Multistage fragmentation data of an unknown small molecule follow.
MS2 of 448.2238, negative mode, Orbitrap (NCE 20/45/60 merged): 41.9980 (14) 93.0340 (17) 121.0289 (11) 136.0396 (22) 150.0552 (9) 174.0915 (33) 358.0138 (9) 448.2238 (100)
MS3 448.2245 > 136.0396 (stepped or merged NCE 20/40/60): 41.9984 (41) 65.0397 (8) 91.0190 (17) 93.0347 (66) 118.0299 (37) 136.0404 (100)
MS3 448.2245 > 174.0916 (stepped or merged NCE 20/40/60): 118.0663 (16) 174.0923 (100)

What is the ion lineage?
C26H30N3O4- -(C19H24N2O2)-> C7H6NO2-
C26H30N3O4- -(C15H18N2O3)-> C11H12NO-
adduct: [M-H]-
formula: C26H31N3O4
name: N-[2-(2-METHOXYBENZOYL)-3-(PIPERIDINE-1-CARBONYL)-1,2,3,4-TETRAHYDROISOQUINOLIN-7-YL]PROPANAMIDE
smiles: C1c2ccc(NC(=O)CC)cc2CN(C(=O)c2ccccc2OC)C1C(=O)N1CCCCC1
